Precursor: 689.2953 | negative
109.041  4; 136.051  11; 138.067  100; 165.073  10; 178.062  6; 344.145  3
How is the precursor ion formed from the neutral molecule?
[2M-H]-
Candidate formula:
C18H23N3O2S
rdbe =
9
Molecular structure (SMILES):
Cc1cc(=O)[nH]c(CNC(=O)CSc2ccc(C(C)(C)C)cc2)n1
MS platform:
Bruker timsTOF Pro 2
CE:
60 eV
